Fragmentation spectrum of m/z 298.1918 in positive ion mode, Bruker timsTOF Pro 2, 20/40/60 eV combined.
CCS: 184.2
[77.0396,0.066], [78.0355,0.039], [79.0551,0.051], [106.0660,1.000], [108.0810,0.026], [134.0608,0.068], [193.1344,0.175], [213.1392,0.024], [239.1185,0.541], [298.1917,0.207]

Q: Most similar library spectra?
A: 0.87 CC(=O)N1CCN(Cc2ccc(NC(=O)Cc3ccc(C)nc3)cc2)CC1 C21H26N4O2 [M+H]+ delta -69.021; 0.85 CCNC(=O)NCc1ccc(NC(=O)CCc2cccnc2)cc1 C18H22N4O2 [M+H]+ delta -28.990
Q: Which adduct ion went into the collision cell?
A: [M+H]+
Q: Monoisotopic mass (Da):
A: 297.1841
Q: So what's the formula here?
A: C18H23N3O
Q: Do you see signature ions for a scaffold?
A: 77.0396 = phenyl
Q: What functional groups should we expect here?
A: amide; aniline nitrogen; benzene ring; pyridine
Q: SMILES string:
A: C(=O)(NC(C)C)c1ccc(NCc2cccnc2C)cc1C
Q: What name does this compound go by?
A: 2-methyl-4-{[(2-methylpyridin-3-yl)methyl]amino}-N-(propan-2-yl)benzamide
